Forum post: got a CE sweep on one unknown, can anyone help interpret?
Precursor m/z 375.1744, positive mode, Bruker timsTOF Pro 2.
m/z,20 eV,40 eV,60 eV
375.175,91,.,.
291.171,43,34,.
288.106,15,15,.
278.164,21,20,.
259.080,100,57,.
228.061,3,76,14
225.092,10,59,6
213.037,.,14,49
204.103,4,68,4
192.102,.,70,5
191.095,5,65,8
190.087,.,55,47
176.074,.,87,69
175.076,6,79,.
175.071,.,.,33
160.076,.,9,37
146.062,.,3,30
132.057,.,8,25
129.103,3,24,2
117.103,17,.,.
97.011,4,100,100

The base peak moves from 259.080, C15H15O2S+, at the lowest energy to 97.011, C5H5S+, at the highest.
- Adduct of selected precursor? [M+H]+
- Assign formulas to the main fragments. 291.171 C16H23N2O3+; 288.106 C16H18NO2S+; 278.164 C15H22N2O3+; 259.080 C15H15O2S+; 228.061 C14H12OS+; 213.037 C13H9OS+; 204.103 C12H14NO2+; 192.102 C11H14NO2+
- Molecular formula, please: C20H26N2O3S
- SMILES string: CCCNC(=O)CN1CCc2cc(OC)c(OC)cc2C1c1cccs1
- Compound: 2-[6,7-dimethoxy-1-(thiophen-2-yl)-1,2,3,4-tetrahydroisoquinolin-2-yl]-N-propylacetamide
